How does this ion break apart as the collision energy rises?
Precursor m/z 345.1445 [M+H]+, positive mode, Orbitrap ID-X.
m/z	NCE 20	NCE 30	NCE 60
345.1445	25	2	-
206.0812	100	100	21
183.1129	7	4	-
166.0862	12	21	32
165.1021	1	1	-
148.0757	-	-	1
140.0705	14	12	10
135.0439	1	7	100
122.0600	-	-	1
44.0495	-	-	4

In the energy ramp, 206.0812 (C11H12NO3+) starts as the base peak and 135.0439 (C8H7O2+) ends as it.
Question: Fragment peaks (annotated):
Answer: 206.0812 C11H12NO3+; 166.0862 C9H12NO2+; 140.0705 C7H10NO2+; 135.0439 C8H7O2+
Question: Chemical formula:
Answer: C18H20N2O5
Question: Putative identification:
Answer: 2-(benzo[d][1,3]dioxol-5-yl)-N-(2-(4-methoxy-6-methyl-2-oxopyridin-1(2H)-yl)ethyl)acetamide
Question: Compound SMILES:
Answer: c1(=O)cc(OC)cc(C)n1CCNC(=O)Cc1ccc2c(c1)OCO2
